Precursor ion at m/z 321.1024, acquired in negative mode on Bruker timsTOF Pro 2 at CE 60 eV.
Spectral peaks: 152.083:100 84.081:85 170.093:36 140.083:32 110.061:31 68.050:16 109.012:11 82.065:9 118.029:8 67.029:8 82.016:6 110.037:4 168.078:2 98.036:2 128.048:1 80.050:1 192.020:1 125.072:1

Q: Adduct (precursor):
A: [M-H]-
Q: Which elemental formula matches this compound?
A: C14H18N4O3S
Q: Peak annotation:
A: 110.061 C6H8NO-; 84.081 C5H10N-; 82.065 C5H8N-; 82.016 C3H2N2O-; 68.050 C4H6N-
Q: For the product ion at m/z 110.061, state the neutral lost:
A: C8H9N3O2S
Q: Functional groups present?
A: alcohol; urea; furan
Q: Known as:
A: 1-{5-[2-(furan-2-yl)ethenyl]-1,3,4-thiadiazol-2-yl}-3-(2-hydroxyethyl)-3-(propan-2-yl)urea
Q: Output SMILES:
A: CC(C)N(CCO)C(=O)Nc1nnc(C=Cc2ccco2)s1
